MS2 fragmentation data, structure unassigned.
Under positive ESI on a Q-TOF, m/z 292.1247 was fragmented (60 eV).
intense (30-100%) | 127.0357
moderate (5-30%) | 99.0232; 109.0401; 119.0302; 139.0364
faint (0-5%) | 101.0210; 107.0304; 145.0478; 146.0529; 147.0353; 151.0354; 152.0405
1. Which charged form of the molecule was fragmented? [M+H]+
2. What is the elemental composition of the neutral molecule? C15H15F2N3O
3. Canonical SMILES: Cn1cc(C(=O)NC2(c3ccc(F)cc3F)CCC2)cn1
